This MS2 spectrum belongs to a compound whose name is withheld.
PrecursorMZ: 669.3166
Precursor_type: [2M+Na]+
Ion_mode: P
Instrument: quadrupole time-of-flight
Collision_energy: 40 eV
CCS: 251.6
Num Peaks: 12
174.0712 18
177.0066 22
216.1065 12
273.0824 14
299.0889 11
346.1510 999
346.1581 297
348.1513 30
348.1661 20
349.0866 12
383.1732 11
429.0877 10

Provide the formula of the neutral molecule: C19H21N3O2. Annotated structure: CCn1cc(NC(=O)CCc2cn(C)c3ccccc23)ccc1=O.
